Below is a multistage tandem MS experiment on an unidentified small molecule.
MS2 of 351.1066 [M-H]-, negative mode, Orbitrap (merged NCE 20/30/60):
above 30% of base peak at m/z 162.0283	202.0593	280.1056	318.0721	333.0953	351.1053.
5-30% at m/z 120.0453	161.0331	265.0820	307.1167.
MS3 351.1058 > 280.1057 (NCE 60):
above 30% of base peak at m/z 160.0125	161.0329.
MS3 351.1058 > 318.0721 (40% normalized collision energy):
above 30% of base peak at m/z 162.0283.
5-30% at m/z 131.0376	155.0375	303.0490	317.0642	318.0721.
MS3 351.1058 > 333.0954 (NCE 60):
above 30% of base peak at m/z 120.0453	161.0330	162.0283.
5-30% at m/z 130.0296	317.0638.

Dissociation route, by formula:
C16H14F3N4O2- -(C2HNO2)-> C14H13F3N3-
C16H14F3N4O2- -(CH5O)-> C15H9F3N4O-
C16H14F3N4O2- -(H2O)-> C16H12F3N4O-
Q: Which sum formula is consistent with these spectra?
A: C16H15F3N4O2
Q: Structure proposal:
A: CC1(C)c2cccc(C(=O)NO)c2CN1c1cnc(C(F)(F)F)cn1
